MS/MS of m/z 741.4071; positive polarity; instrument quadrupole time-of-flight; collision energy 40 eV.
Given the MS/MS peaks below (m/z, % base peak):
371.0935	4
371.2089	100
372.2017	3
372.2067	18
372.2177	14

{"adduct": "[2M+H]+", "neutral_mass": "370.2005", "formula": "C20H26N4O3", "fragments": "371.2089 C20H27N4O3+"}
